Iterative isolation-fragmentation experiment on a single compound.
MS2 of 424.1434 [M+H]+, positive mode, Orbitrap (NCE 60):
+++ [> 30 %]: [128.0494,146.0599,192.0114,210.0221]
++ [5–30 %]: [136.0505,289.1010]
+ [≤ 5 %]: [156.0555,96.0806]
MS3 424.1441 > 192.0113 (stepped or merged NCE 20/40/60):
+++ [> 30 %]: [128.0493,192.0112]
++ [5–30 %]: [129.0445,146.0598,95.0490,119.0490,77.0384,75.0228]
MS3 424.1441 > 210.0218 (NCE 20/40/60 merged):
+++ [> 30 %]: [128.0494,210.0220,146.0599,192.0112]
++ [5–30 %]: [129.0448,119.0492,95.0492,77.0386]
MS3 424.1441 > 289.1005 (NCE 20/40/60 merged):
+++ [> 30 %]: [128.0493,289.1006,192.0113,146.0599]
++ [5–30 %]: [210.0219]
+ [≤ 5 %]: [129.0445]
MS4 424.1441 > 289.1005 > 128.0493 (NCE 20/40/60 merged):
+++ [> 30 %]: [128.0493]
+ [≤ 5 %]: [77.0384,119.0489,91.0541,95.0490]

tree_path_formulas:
C21H22N5O3S+ -(C12H16N4O)-> C9H6NO2S+
C21H22N5O3S+ -(C6H5N3O)-> C15H17N2O2S+ -(C6H11NO2S)-> C9H6N+
Which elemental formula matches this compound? C21H21N5O3S. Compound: 8-{[4-({imidazo[1,2-b]pyridazin-6-yloxy}methyl)piperidin-1-yl]sulfonyl}quinoline. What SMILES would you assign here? O=S(=O)(c1cccc2cccnc12)N1CCC(COc2ccc3nccn3n2)CC1.
